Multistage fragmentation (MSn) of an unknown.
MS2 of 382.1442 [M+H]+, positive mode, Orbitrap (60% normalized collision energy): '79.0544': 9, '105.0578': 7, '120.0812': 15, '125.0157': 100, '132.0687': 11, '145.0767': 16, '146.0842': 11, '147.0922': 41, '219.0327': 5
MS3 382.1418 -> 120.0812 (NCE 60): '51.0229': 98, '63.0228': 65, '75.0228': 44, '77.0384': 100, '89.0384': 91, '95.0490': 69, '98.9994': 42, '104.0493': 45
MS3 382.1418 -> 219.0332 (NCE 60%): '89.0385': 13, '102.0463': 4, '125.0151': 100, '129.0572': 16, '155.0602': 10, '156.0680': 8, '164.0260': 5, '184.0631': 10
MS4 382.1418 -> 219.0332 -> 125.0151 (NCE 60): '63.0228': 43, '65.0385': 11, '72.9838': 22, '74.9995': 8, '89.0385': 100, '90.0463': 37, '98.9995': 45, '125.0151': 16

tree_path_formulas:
C20H21ClN5O+ -(C12H11ClN4O)-> C8H10N+
C20H21ClN5O+ -(C9H13N3)-> C11H8ClN2O+ -(C4H2N2O)-> C7H6Cl+
{"formula": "C20H20ClN5O", "smiles": "CN(C)c1ccc(C=NNC(=O)c2ccn(Cc3ccc(Cl)cc3)n2)cc1"}
